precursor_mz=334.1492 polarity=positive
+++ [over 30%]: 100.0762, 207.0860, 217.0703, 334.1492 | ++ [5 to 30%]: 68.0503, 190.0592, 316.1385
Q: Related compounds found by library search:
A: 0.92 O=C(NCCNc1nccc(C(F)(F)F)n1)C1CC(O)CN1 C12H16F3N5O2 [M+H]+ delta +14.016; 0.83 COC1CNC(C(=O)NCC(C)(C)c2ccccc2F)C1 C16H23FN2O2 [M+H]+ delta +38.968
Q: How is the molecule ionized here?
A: [M+H]+
Q: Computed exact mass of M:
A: 333.1413
Q: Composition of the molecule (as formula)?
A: C13H18F3N5O2
Q: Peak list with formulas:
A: 316.1385 C13H17F3N5O+, 217.0703 C8H8F3N4+, 207.0860 C7H10F3N4+, 190.0592 C7H7F3N3+, 100.0762 C5H10NO+
Q: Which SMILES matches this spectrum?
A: COC1CNC(C(=O)NCCNc2nccc(C(F)(F)F)n2)C1
Q: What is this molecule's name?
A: (2S,4S)-4-methoxy-N-(2-{[4-(trifluoromethyl)pyrimidin-2-yl]amino}ethyl)pyrrolidine-2-carboxamide
Q: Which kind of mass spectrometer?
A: Bruker timsTOF Pro 2
Q: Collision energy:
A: 20 eV
Q: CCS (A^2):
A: 170.2
